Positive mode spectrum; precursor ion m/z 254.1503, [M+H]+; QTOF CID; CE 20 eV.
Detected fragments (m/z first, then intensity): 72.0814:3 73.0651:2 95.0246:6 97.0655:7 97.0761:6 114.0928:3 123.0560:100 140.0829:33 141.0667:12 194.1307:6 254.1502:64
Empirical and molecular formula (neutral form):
C12H19N3O3
Give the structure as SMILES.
CCn1cc(C(=O)NC(C)(CC)CC(=O)O)cn1
